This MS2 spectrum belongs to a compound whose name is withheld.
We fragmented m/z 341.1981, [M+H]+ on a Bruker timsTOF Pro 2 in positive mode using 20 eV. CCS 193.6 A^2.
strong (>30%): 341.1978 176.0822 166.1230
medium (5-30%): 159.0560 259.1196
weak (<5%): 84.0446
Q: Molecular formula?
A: C19H24N4O2
Q: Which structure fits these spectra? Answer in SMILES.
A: N1(C2CCCCC2)CC(NC(=O)c2cn3c(C)cccc3n2)CC1=O
